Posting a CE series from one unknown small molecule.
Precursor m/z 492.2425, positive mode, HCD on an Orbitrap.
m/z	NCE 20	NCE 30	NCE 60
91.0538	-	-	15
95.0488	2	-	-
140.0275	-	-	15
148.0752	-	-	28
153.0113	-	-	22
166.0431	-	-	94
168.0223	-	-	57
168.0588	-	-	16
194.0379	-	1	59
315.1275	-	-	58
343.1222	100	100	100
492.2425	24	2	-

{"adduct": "[M+H]+", "formula": "C27H33N5O2S", "smiles": "COc1ccccc1N1CCN(c2cc(SCC(=O)NC(C)CCc3ccccc3)ncn2)CC1", "name": "2-({6-[4-(2-METHOXYPHENYL)PIPERAZIN-1-YL]PYRIMIDIN-4-YL}SULFANYL)-N-(4-PHENYLBUTAN-2-YL)ACETAMIDE"}
